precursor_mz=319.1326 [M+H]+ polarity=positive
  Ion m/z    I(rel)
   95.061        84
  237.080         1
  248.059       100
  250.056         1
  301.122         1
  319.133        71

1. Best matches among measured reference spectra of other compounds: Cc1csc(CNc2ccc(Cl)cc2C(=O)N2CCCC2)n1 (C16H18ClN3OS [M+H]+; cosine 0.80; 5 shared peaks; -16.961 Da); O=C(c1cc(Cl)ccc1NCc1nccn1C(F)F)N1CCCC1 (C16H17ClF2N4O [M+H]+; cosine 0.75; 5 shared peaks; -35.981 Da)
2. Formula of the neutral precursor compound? C16H19ClN4O
3. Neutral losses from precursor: C4H9N (pyrrolidine) to 248.059
4. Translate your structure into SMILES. Cn1ccnc1CNc1ccc(Cl)cc1C(=O)N1CCCC1
5. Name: 4-chloro-N-[(1-methyl-1H-imidazol-2-yl)methyl]-2-(pyrrolidine-1-carbonyl)aniline
6. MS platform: Bruker timsTOF Pro 2
7. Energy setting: 20 eV
8. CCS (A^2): 175.5
